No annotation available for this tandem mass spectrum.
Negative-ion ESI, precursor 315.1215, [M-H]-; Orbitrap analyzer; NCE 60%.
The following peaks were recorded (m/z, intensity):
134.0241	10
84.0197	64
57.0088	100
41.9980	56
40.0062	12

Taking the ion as [M-H]-, the neutral mass is 315.1215 + 1.0073 = 316.1288 Da.
Candidates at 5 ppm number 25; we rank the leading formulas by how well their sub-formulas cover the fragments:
C14H16N6O3 +1.2 ppm, 100%
C11H17FN6O4 -2.4 ppm, 100%
C9H17ClN10O +3.9 ppm, 100%
C12H21N4O4P -4.0 ppm, 100%
C13H21ClN4O3 -4.6 ppm, 100%
Equal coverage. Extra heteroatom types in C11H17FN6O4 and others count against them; C14H16N6O3 stands (+1.2 ppm, RDBE 10).
Going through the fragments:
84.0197 C2H2N3O-, loss of C12H13N3O2
41.9980 CNO-, loss of C13H15N5O2; cyanate
40.0062 CN2-, loss of C13H15N4O3
Explained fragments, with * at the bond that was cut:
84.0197 *c1nonc1N
These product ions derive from Nc1nonc1C(=O)NN=Cc1ccc(N2CCOCC2)cc1, molecular formula C14H16N6O3.
